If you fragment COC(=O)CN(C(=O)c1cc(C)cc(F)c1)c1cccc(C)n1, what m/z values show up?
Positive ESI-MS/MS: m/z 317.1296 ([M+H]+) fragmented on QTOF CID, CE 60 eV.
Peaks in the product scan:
      m/e abundance       ion
  83.0293        27
  89.0390         3     C7H5+
 109.0453       100    C7H6F+
 137.0403        10   C8H6FO+
